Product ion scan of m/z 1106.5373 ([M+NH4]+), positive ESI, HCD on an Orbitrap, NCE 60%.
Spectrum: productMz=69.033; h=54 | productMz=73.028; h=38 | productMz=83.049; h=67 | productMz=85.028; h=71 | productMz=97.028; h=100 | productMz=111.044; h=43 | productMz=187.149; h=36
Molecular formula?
C52H80O24
Which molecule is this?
3-GluA-28-Xyl(1-4)Rha(1-2)Ara Medicagenic acid (NMR)
Top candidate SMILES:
CC1OC(OC2C(OC(=O)C34CCC(C)(C)CC3C3=CCC5C6(C)CC(O)C(OC7OC(C(=O)O)C(O)C(O)C7O)C(C)(C(=O)O)C6CCC5(C)C3(C)CC4)OCC(O)C2O)C(O)C(O)C1OC1OCC(O)C(O)C1O
